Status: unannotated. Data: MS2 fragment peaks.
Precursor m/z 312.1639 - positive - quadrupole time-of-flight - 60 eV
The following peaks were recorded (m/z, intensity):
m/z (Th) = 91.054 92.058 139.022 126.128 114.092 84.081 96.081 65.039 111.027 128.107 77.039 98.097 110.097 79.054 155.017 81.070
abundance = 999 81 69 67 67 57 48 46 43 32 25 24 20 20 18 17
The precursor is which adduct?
[M+H]+
Best-fit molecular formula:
C16H25NO3S
Tentative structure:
Cc1cccc(S(=O)(=O)CCCN2CCCCC2CO)c1
Which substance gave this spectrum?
[(2R)-1-[3-(3-methylbenzenesulfonyl)propyl]piperidin-2-yl]methanol
